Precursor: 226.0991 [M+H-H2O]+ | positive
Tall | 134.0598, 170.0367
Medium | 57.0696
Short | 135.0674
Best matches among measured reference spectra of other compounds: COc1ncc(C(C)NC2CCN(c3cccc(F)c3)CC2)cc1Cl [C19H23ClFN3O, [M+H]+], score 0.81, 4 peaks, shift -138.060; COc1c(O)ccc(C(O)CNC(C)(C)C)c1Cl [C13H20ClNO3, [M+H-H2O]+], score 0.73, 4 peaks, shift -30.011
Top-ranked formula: C12H18ClNO2
Proposed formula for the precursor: C12H17ClNO+
Can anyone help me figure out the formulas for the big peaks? 170.0367 C8H9ClNO+, 134.0598 C8H8NO+, 57.0696 C4H9+
Any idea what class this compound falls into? Halophenols
Identify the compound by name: Hoku-81
Connectivity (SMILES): CC(C)(C)NCC(O)c1ccc(O)cc1Cl
Which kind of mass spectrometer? Orbitrap ID-X
Collision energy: NCE 30
